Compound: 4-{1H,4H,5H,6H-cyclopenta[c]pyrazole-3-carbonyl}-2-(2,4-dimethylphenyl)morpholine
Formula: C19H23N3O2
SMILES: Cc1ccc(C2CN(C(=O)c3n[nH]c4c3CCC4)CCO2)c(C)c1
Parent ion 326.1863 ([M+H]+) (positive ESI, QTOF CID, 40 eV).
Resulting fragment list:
+ up to 5%: 77.039 131.086 142.078 144.081 145.102 147.105 159.105 174.128 179.082
++ 5 to 30%: 134.072 178.098 192.139
+++ over 30%: 135.056
Ion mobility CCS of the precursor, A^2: 178.7
